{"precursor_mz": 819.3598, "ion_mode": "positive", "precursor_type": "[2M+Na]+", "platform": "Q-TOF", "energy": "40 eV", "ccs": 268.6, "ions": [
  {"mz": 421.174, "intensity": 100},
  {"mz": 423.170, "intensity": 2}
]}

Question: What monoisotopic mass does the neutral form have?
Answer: 398.1842
Question: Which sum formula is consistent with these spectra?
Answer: C22H26N2O5
Question: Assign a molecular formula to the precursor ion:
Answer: C44H52N4NaO10+
Question: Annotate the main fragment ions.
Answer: 421.174 C22H26N2NaO5+
